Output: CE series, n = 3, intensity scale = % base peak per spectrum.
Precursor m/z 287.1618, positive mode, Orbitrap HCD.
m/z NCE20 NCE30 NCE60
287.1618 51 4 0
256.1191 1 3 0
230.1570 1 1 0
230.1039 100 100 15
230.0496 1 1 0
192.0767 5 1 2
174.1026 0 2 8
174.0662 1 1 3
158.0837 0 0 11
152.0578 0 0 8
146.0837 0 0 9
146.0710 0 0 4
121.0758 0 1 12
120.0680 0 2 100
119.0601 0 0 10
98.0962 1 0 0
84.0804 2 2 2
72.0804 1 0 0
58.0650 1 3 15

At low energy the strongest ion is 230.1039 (C11H12N5O+), but at high energy 120.0680 (C7H8N2+) outgrows it.
ADDUCT: [M+H]+
FRAGMENTS: 230.1039 C11H12N5O+; 158.0837 C10H10N2+; 121.0758 C7H9N2+; 120.0680 C7H8N2+; 58.0650 C3H8N+
FORMULA: C14H18N6O
SMILES: CN1CCN(c2cc(C(=O)Nc3cn[nH]c3)ccn2)CC1
